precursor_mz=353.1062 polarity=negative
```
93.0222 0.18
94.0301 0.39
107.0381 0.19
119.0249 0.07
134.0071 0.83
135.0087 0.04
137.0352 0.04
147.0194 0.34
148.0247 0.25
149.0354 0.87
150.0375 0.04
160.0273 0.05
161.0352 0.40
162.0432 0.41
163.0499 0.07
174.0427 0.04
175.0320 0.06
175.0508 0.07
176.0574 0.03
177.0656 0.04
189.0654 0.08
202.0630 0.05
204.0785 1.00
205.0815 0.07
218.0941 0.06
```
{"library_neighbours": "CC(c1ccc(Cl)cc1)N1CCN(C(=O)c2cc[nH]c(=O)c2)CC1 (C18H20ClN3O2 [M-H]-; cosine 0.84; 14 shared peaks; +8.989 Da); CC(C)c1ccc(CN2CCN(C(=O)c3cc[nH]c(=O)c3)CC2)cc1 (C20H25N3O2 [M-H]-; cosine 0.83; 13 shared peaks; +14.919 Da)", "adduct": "[M-H]-", "formula": "C18H18N4O2S", "fragments": "204.0785 C10H10N3O2-, 189.0654 C10H9N2O2-, 162.0432 C8H6N2O2-, 161.0352 C8H5N2O2-, 149.0354 C7H5N2O2-, 147.0194 C7H3N2O2-, 134.0071 C7H4NS-, 94.0301 C5H4NO-", "smiles": "O=C(c1cncc(O)c1)N1CCN(Cc2nc3ccccc3s2)CC1", "instrument": "Bruker timsTOF Pro 2", "collision_energy": "60 eV", "ccs": "197.8"}
